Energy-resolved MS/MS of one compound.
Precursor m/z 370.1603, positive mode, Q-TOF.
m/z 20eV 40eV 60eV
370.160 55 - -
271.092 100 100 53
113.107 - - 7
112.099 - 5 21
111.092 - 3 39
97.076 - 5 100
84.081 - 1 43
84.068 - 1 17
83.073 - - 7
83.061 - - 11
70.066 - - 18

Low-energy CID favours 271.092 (C12H16FN2O2S+), whereas high-energy CID favours 97.076 (C5H9N2+).
ADDUCT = [M+H]+
FRAGMENTS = 271.092 C12H16FN2O2S+; 112.099 C6H12N2+; 111.092 C6H11N2+; 97.076 C5H9N2+; 84.081 C5H10N+; 84.068 C4H8N2+; 83.061 C4H7N2+; 70.066 C4H8N+
FORMULA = C17H24FN3O3S
SMILES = N1(C(C)C(=O)N2CCCC2)CCN(S(=O)(=O)c2cccc(F)c2)CC1
